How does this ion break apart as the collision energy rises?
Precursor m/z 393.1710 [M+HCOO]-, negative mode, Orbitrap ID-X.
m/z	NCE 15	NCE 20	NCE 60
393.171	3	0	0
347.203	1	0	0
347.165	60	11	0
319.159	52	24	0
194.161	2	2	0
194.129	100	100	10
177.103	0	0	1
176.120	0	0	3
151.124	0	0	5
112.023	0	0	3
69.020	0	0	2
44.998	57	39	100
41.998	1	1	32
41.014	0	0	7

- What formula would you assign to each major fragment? 347.165 C16H23N6OS-; 41.998 CNO-
- Which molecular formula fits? C16H24N6OS
- Any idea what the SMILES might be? Cc1csc(CCNC(=O)CC2(Cn3cnnn3)CCCCC2)n1
